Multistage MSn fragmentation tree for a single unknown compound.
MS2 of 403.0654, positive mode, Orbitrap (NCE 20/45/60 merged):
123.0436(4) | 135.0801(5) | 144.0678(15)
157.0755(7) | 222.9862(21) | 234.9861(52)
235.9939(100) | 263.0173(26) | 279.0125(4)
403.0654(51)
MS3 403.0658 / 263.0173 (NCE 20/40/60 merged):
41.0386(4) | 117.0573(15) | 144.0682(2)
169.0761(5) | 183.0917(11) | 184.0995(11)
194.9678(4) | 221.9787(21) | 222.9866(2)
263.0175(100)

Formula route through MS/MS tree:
C19H20BrN2O3+, minus C7H8O3 gives C12H12BrN2+
Adduct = [M+H]+
Formula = C19H19BrN2O3
Smiles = COc1ccc(OCC(O)Cn2cnc(-c3ccc(Br)cc3)c2)cc1
Name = 1-[4-(4-Bromo-phenyl)-imidazol-1-yl]-3-(4-methoxy-phenoxy)-propan-2-ol
